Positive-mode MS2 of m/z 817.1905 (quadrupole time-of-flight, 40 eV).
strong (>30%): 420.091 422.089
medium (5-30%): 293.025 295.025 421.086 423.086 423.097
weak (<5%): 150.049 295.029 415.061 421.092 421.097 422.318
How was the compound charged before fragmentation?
[2M+Na]+
Formula:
C17H24BrN3O3
Which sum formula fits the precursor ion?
C34H48Br2N6NaO6+
